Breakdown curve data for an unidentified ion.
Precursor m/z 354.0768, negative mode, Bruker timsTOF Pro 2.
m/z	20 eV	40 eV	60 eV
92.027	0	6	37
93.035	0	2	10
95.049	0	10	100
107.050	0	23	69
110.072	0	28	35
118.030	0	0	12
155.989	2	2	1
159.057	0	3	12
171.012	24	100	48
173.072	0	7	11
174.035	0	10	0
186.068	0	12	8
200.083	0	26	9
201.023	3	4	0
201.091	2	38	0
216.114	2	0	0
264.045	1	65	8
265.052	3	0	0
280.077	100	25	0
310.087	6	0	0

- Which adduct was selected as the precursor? [M-H]-
- Which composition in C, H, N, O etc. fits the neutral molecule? C14H17N3O6S
- Write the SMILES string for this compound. O=C(O)c1cc(S(=O)(=O)Nc2cc(C)n(C)n2)cc(OC)c1OC
